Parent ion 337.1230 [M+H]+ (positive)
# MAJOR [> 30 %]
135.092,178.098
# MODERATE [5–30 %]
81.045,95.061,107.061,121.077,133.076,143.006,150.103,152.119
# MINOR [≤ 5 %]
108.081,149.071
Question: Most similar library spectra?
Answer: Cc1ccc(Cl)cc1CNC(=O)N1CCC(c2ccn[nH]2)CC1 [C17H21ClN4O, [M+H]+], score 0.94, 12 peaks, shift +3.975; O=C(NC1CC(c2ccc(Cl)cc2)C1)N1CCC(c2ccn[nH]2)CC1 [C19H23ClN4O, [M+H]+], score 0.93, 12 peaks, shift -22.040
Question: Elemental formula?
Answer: C16H18ClFN4O
Question: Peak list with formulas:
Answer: 178.098 C9H12N3O+, 135.092 C8H11N2+, 81.045 C4H5N2+
Question: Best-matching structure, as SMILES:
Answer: O=C(NCc1ccc(Cl)cc1F)N1CCC(c2ccn[nH]2)CC1
Question: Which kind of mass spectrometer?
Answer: Bruker timsTOF Pro 2
Question: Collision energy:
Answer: 40 eV
Question: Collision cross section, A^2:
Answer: 167.9
